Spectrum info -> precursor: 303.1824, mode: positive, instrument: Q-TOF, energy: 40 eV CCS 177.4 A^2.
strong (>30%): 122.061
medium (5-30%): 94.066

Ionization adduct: [M+H]+. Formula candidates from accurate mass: C13H23FN4O3 (-1.0 ppm), C16H22N4O2 (+2.8 ppm), C11H20F2N8 (-9.2 ppm); 17 CHNOPSFCl formulas within 10 ppm. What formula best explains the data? C16H22N4O2. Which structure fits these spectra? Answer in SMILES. Cc1cc(CN2CCN(C(=O)c3ccc(C)n3C)CC2)no1.
